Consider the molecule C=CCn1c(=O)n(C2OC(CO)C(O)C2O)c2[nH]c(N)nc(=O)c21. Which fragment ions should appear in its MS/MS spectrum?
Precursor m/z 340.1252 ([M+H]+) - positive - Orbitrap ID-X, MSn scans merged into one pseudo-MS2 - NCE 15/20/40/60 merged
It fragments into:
208.083 1.00 = C8H10N5O2+ / 167.044 0.41 = C5H5N5O2+ / 69.032 0.11 / 152.057 0.09 = C5H6N5O+ / 143.033 0.07 /
97.027 0.06 / 124.038 0.06 / 68.049 0.06 / 43.029 0.05 / 180.052 0.05 = C6H6N5O2+ /
111.054 0.05 / 69.008 0.05 / 123.030 0.05 / 166.036 0.04 = C5H4N5O2+ / 54.021 0.04 /
70.016 0.04
